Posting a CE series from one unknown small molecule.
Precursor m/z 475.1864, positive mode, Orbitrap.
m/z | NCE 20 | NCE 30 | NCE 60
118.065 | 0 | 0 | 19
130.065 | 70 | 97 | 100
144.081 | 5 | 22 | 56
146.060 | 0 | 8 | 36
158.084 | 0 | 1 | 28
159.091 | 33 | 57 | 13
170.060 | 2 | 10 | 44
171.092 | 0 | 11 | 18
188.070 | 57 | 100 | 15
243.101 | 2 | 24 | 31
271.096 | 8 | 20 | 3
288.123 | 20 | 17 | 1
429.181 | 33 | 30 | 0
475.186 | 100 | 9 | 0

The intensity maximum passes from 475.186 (C27H27N2O6+) at low energy to 130.065 (C9H8N+) at high energy.
ADDUCT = [M+H]+
FRAGMENTS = 429.181 C26H25N2O4+; 288.123 C16H18NO4+; 271.096 C16H15O4+; 243.101 C15H15O3+; 188.070 C11H10NO2+; 171.092 C11H11N2+; 170.060 C11H8NO+; 159.091 C10H11N2+
FORMULA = C27H26N2O6
CLASS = Organic acids and derivatives > Carboxylic acids and derivatives
SMILES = Cc1cc(OCC(=O)NC(Cc2c[nH]c3ccccc23)C(=O)O)c2c3c(c(=O)oc2c1)CCCC3
NAME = EiM07-17269
